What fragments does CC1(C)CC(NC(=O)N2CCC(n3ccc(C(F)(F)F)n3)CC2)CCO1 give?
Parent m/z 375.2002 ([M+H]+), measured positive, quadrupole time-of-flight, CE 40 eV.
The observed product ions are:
246.0860 100 C10H11F3N3O+
220.1066 8 C9H13F3N3+
203.0801 5 C9H10F3N2+
137.0328 15 C4H4F3N2+
110.0607 9
95.0863 12 C7H11+
84.0811 8 C5H10N+
Ion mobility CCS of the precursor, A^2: 179.9
